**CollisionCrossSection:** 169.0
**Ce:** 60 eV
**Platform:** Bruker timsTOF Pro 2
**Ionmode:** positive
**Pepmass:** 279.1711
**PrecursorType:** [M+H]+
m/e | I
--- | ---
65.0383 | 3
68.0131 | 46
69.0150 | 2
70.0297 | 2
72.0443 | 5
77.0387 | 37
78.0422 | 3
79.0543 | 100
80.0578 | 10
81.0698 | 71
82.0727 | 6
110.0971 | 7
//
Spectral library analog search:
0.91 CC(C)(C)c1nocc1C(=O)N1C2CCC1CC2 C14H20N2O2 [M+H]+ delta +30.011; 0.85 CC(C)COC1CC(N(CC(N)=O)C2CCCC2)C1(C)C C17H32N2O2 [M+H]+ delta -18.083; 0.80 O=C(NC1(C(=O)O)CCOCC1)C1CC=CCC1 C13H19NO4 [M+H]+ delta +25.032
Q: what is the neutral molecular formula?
C15H22N2O3
Annotate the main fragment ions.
81.0698 C6H9+; 79.0543 C6H7+; 68.0131 C3H2NO+
Q: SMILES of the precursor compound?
CC(C)c1cc(C(=O)N2CCOC3(CCCC3)C2)on1
